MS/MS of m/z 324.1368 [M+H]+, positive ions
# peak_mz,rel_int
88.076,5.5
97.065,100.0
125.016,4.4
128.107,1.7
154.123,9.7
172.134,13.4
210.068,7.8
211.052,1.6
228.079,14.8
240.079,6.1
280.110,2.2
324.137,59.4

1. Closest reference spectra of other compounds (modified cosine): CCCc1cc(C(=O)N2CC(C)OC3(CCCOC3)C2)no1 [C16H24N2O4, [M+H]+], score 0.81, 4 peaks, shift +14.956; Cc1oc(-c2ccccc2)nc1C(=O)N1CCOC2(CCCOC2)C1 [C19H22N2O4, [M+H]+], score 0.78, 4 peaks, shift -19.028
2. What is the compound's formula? C17H22ClNO3
3. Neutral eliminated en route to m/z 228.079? C6H8O
4. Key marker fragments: 125.016 = chlorobenzyl
5. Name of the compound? 2-(2-chlorophenyl)-1-{1,7-dimethyl-2,6-dioxa-9-azaspiro[4.5]decan-9-yl}ethan-1-one
6. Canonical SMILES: C12(CCOC1C)CN(C(=O)Cc1ccccc1Cl)CC(C)O2
7. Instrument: Bruker timsTOF Pro 2
8. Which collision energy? 20 eV
9. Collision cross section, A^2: 173.9
